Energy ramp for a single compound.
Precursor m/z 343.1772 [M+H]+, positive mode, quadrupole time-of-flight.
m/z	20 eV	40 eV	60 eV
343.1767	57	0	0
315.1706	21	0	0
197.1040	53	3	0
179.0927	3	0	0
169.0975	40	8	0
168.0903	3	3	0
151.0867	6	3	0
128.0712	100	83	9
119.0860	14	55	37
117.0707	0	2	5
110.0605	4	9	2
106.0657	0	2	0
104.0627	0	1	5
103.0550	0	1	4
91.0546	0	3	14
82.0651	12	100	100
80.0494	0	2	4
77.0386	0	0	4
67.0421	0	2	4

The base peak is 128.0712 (C6H10NO2+) when the collision energy is low and 82.0651 (C5H8N+) when it is high.
1. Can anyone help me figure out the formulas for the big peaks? 197.1040 C8H13N4O2+; 128.0712 C6H10NO2+; 119.0860 C9H11+; 91.0546 C7H7+; 82.0651 C5H8N+
2. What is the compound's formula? C18H22N4O3
3. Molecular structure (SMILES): CCc1cccc(CC(=O)NC2CC(C(=O)O)CC2n2ccnn2)c1
